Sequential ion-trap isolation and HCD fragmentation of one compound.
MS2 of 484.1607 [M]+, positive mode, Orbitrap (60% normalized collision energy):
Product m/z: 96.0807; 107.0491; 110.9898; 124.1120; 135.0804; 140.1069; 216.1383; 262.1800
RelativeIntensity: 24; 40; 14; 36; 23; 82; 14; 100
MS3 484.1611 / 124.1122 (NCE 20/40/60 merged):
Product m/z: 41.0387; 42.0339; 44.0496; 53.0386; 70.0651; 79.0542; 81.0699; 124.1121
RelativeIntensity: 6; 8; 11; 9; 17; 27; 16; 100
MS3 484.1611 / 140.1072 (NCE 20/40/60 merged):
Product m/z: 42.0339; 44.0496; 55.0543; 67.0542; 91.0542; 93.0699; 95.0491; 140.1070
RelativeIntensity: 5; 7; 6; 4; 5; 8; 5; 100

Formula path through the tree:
C26H30NO4S2+, minus C18H16O4S2 gives C8H14N+
C26H30NO4S2+, minus C18H16O3S2 gives C8H14NO+
Q: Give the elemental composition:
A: C26H30NO4S2+
Q: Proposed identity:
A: Aclidinium
Q: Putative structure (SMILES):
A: O=C(OC1C[N+]2(CCCOc3ccccc3)CCC1CC2)C(O)(c1cccs1)c1cccs1
